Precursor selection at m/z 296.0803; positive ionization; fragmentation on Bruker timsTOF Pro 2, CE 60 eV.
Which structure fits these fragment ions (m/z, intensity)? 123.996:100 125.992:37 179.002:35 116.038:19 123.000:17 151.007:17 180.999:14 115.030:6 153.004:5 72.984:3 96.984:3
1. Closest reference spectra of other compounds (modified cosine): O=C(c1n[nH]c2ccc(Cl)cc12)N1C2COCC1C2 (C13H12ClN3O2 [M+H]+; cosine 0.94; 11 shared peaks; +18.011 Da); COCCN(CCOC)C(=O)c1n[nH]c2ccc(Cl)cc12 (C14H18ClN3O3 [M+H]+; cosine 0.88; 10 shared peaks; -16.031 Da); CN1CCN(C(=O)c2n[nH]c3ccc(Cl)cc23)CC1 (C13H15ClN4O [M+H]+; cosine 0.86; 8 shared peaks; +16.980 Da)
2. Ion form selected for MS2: [M+H]+
3. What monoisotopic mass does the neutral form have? 295.0724
4. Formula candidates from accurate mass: C7H17F3N3O2PS (-0.3 ppm), C13H14ClN3O3 (+2.2 ppm), C11H18FNO3S2 (+6.1 ppm), C13H14ClF4N (-7.0 ppm), C7H14F4N3O3P (+7.2 ppm); 43 CHNOPSFCl formulas within 10 ppm
5. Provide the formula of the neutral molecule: C13H14ClN3O3
6. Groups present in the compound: ester, amide, benzene ring, pyrazole, aryl chloride
7. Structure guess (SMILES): CCOC(=O)CN(C)C(=O)c1n[nH]c2ccc(Cl)cc12
